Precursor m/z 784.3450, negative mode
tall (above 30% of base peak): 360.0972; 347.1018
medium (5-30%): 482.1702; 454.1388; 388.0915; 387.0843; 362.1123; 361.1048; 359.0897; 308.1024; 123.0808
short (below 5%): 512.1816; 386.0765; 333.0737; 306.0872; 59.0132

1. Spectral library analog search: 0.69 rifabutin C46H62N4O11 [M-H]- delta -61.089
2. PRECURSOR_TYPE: [M-H]-
3. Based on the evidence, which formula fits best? C43H51N3O11
4. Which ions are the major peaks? 59.0132 C2H3O2-
5. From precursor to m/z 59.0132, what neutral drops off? C41H47N3O9
6. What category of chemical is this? Phenylpropanoids and polyketides / Macrolactams
7. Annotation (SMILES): COC1C=COC2(C)Oc3c(C)c(O)c4c(O)c(c5c(nc6cc(C)ccn65)c4c3C2=O)NC(=O)C(C)=CC=CC(C)C(O)C(C)C(O)C(C)C(OC(C)=O)C1C
8. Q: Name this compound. Rifaximin
9. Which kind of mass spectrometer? Orbitrap ID-X
10. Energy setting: 45% (normalized)
